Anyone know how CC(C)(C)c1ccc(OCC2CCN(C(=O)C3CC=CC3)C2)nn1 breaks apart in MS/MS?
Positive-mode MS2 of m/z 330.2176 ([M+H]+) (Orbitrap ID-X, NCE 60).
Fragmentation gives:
strong (>30%): 67.0538 [C5H7+] 84.0803 [C5H10N+]
medium (5-30%): 55.0539 [C4H7+] 56.0492 [C3H6N+] 153.1018 [C8H13N2O+]
weak (<5%): 42.0337 [C2H4N+] 82.0647 [C5H8N+] 110.0596 [C6H8NO+]
